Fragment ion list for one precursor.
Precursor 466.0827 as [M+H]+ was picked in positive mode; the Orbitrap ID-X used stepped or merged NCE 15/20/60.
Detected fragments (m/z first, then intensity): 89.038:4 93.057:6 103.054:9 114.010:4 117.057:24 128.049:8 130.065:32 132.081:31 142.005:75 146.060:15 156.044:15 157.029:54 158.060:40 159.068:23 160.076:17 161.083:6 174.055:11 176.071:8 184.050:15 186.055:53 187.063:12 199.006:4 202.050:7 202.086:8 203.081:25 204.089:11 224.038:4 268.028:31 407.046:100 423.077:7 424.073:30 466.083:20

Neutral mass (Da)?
465.0761
Which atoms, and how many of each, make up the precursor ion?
C20H21ClN3O6S+
Annotate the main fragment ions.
424.073 C18H19ClN3O5S+; 407.046 C18H16ClN2O5S+; 186.055 C11H8NO2+; 158.060 C10H8NO+; 142.005 C6H5ClNO+
Formula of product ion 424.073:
C18H19ClN3O5S+
So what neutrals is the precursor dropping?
C2H2O (ketene) to 424.073
Based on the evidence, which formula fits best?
C20H20ClN3O6S
Rings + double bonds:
12
Notes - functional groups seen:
amide, methoxy, aniline nitrogen, sulfonamide, benzene ring, aryl chloride
Connectivity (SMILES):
COc1ccc(Cl)cc1NS(=O)(=O)c1cc(-c2c(C)noc2NC(C)=O)ccc1OC
Identify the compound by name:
N-(4-{3-[(5-CHLORO-2-METHOXYPHENYL)SULFAMOYL]-4-METHOXYPHENYL}-3-METHYL-1,2-OXAZOL-5-YL)ACETAMIDE
